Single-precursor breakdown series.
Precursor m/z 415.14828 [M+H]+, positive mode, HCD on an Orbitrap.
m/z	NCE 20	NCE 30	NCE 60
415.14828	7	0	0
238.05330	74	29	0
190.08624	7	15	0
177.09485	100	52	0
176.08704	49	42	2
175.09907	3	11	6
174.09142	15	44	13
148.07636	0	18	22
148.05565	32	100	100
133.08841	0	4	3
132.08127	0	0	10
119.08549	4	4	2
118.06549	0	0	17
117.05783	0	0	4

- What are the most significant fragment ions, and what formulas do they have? 238.05330 C11H12NO3S+; 176.08704 C11H11FN+; 175.09907 C11H13NO+; 174.09142 C11H12NO+; 148.05565 C9H7FN+; 118.06549 C8H8N+
- Based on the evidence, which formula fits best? C22H23FN2O3S
- Annotated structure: N1(S(=O)(=O)c2ccc3c(c2)CC(C)N3C(C)=O)CC2(CCC2)c2c(F)cccc21
